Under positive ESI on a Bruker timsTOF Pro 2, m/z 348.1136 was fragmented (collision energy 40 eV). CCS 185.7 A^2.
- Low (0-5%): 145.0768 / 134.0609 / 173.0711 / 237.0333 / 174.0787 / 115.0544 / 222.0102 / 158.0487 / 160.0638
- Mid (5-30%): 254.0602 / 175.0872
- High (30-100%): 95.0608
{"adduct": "[M+H]+", "neutral_mass": "347.1052", "precursor_ion": "C15H18N5O3S+", "fragments": "254.0602 C10H12N3O3S+, 175.0872 C10H11N2O+, 95.0608 C5H7N2+", "formula": "C15H17N5O3S", "rdbe": "10", "groups": "methoxy, sulfonamide, benzene ring, imidazole, pyrazole", "smiles": "c1(S(=O)(=O)NC(C)c2ncc[nH]2)cnn(-c2ccccc2OC)c1"}
